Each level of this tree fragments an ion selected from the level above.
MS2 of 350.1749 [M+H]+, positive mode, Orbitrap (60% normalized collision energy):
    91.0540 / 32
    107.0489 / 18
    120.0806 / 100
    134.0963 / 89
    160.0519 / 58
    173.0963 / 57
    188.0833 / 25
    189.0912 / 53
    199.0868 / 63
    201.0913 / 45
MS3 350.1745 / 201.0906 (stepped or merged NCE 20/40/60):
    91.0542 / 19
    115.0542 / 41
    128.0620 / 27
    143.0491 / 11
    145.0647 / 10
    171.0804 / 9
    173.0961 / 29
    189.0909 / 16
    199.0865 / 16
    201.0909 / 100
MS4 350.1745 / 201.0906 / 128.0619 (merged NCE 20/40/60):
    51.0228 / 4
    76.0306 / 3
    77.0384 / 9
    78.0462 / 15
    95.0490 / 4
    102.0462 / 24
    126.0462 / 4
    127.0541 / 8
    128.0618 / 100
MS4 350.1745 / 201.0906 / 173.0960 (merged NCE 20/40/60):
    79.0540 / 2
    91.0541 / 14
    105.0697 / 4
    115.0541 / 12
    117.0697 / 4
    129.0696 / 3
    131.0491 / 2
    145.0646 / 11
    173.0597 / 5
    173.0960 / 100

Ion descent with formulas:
C22H24NO3+, minus C9H11NO gives C13H13O2+, minus C3H5O2 gives C10H8+
C22H24NO3+, minus C9H11NO gives C13H13O2+, minus CO gives C12H13O+
1. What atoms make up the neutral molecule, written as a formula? C22H23NO3
2. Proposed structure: Cc1ccc(C)c(NC(=O)COc2ccc3oc4c(c3c2)CCCC4)c1
